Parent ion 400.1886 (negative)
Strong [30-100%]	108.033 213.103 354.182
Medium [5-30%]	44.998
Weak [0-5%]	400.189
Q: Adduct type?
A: [M+HCOO]-
Q: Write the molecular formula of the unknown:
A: C20H25N3O3
Q: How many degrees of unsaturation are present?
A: 10
Q: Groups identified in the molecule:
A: urea; benzene ring; pyridine
Q: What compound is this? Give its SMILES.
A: Cc1cccc(Oc2ccc(NC(=O)NC3(C)CCOCC3)cn2)c1C
Q: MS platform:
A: Orbitrap ID-X
Q: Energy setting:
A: stepped or merged NCE 15/20/60
